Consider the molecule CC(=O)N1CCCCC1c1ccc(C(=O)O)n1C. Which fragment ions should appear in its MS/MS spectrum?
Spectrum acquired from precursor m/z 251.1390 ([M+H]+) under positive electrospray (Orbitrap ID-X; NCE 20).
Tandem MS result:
84.0805(93),
126.0912(100),
148.1120(80),
172.0971(6),
192.1022(5)
